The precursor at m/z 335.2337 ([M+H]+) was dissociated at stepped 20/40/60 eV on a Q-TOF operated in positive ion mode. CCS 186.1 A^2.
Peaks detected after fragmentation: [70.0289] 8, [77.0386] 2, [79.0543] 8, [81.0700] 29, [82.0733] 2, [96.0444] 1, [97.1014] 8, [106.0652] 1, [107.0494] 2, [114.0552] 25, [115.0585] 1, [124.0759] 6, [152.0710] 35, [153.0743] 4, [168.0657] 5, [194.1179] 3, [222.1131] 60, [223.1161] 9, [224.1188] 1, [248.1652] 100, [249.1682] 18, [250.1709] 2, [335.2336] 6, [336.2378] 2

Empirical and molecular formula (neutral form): C19H30N2O3. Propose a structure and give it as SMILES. O=C(NC1CCCCCC1)C1CC=CCC1C(=O)N1CCOCC1.
